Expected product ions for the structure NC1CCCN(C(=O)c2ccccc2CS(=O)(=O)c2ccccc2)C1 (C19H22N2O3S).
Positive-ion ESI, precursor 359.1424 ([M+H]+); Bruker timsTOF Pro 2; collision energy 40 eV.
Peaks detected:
# 质荷比	相对强度	归属
84.082	5	C5H10N+
97.011	11	C5H5S+
118.042	3	C8H6O+
125.006	100	C6H5OS+
177.071	11
194.074	3
195.081	60
217.134	3	C13H17N2O+
259.044	26	C14H11O3S+
